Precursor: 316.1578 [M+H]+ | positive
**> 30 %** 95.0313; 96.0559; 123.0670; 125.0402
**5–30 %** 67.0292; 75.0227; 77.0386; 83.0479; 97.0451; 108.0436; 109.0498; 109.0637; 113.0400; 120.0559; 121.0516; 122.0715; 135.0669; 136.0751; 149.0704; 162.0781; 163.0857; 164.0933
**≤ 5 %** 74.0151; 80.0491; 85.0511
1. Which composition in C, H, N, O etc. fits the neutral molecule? C16H18FN5O
2. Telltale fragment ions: 77.0386 = phenyl
3. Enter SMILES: c1cc(F)cc(OCC(C)Nc2cc(CC)nc3ncnn23)c1
4. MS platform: Bruker timsTOF Pro 2
5. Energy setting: 60 eV
6. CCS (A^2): 173.8
